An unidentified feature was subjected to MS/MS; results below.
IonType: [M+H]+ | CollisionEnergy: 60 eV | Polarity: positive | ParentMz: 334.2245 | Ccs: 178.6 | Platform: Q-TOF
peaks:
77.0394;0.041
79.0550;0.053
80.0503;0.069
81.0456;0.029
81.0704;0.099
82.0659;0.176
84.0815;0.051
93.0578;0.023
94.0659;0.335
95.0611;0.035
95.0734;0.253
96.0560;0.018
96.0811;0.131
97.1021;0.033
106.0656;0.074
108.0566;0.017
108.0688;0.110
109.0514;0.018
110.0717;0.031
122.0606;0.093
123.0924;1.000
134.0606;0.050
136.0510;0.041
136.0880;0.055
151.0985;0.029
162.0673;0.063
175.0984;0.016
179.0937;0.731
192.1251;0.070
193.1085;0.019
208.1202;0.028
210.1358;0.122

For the [M+H]+ case the neutral comes to 334.2245 - 1.0073 = 333.2172 Da.
Only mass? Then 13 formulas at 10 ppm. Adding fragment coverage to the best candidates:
C17H27N5O2 +2.2 ppm, 100%
C12H28ClN9 +4.8 ppm, 91%
C15H26F3N5 +9.6 ppm, 97%
Fragment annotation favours C17H27N5O2, with a +2.2 ppm error and RDBE of 7.
Product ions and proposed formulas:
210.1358 C9H16N5O+, loss of C8H12O
179.0937 C8H11N4O+, loss of C9H17NO
108.0688 C6H8N2+, loss of C11H20N3O2
96.0811 C6H10N+, loss of C11H18N4O2
95.0734 C6H9N+, loss of C11H19N4O2
94.0659 C6H8N+, loss of C11H20N4O2
82.0659 C5H8N+, loss of C12H20N4O2
The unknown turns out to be N-methyl-3-{1-[2-(2-methylcyclopentyl)acetyl]piperidin-4-yl}-1H-1,2,4-triazole-5-carboxamide; its formula is C17H27N5O2 and its SMILES is CNC(=O)c1nc(C2CCN(C(=O)CC3CCCC3C)CC2)n[nH]1.
